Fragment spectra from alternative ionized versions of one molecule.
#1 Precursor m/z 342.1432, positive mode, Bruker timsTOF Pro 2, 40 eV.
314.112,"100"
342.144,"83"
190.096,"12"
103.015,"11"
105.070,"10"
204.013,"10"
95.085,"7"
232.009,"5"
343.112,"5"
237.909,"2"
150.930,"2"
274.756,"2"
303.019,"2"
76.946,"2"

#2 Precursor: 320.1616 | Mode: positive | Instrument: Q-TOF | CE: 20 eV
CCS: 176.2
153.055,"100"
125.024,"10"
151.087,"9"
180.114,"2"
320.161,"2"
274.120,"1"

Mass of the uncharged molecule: 319.1540 from 342.1432 as [M+Na]+; 319.1543 from 320.1616 as [M+H]+.
{"formula": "C16H21N3O4", "fragments": "from the [M+H]+ precursor, 153.055 C8H9O3+; 151.087 C8H11N2O+; 125.024 C6H5O3+", "smiles": "CCOC(=O)c1ccc(CNC(=O)c2cc(C(C)C)n(C)n2)o1", "name": "ethyl 5-({[1-methyl-5-(propan-2-yl)-1H-pyrazol-3-yl]formamido}methyl)furan-2-carboxylate"}
